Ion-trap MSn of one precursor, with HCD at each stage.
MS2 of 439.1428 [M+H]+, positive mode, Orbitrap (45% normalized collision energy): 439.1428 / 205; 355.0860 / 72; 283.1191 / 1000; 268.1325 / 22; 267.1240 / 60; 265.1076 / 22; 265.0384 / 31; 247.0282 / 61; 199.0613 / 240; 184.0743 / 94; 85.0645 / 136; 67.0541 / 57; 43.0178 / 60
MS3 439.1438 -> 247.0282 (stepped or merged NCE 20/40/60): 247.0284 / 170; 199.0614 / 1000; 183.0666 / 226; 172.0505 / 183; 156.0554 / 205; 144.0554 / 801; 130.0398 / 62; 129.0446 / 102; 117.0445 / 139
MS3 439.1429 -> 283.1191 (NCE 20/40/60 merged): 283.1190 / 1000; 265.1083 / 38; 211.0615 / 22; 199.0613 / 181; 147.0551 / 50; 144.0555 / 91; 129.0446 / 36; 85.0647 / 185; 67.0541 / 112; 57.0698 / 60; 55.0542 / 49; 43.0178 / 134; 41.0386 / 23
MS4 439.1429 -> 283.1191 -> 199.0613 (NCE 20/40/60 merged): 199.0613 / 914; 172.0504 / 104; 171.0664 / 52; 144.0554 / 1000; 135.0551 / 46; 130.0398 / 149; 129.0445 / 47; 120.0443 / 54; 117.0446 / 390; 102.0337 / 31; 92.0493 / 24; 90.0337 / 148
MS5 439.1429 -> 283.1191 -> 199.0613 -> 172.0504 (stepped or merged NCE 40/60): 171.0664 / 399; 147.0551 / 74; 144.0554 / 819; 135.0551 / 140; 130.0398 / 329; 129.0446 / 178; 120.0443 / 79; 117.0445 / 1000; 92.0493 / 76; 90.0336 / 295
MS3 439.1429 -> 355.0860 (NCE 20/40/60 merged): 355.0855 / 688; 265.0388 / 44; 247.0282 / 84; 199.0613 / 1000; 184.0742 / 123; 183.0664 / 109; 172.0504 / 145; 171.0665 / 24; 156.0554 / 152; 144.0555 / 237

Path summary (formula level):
C22H23N4O4S+ -(C12H16O2)-> C10H7N4O2S+
C22H23N4O4S+ -(C5H8O)-> C17H15N4O3S+
formula: C22H22N4O4S
smiles: COc1ccc(S(=O)(=O)c2c(N)n(CC3CCCO3)c3nc4ccccc4nc23)cc1
